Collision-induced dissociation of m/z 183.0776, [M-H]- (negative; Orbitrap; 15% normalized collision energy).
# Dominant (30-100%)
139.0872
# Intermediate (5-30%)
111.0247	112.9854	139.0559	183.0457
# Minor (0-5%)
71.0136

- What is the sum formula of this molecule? C8H12N2O3
- Formula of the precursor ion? C8H11N2O3-
- MS2 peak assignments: 139.0872 C7H11N2O-
- Rings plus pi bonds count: 4
